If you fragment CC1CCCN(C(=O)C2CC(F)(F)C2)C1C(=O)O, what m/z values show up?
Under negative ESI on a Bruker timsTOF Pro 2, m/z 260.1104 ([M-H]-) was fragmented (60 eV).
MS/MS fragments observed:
strong (>30%): 108.046 120.045 [C7H6NO-] 130.067 131.037 132.045 [C8H6NO-] 142.087 [C7H12NO2-] 148.077 158.061 160.075 [C10H10NO-] 174.093
medium (5-30%): 120.080 [C8H10N-] 134.060 [C8H8NO-]
Collision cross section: 156.4
